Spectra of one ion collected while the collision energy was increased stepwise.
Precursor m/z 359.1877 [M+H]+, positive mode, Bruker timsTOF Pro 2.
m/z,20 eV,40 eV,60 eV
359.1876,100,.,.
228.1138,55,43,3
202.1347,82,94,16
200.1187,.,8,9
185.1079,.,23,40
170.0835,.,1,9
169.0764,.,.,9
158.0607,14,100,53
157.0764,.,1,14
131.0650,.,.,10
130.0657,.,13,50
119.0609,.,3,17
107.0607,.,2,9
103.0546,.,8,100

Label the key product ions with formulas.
228.1138 C13H14N3O+; 202.1347 C12H16N3+; 185.1079 C12H13N2+; 158.0607 C10H8NO+; 157.0764 C10H9N2+; 130.0657 C9H8N+; 119.0609 C7H7N2+
Give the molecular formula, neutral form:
C22H22N4O
Structure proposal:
Cc1ccc2cc(C(=O)N3CCC(c4nc5ccccc5[nH]4)CC3)[nH]c2c1
